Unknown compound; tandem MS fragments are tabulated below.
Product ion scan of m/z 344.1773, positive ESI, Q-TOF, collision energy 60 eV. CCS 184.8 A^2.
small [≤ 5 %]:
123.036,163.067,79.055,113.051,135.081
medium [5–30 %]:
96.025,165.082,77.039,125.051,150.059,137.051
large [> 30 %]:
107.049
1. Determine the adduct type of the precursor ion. [M+H]+
2. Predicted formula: C19H22FN3O2
3. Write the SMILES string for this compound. CCOc1ccc(CC(=O)NC2CCN(c3ncccc3F)C2)cc1
